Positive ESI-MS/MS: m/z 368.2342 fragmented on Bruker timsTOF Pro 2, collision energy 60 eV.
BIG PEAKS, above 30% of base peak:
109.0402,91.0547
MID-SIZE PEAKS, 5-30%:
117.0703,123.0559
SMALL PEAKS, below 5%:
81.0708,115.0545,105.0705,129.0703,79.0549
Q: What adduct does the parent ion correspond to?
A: [M+H]+
Q: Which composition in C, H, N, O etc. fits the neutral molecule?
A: C22H29N3O2
Q: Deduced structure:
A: Cc1cc(C(=O)NCC2CCCC2c2ccccc2)n(C2CCOCC2)n1
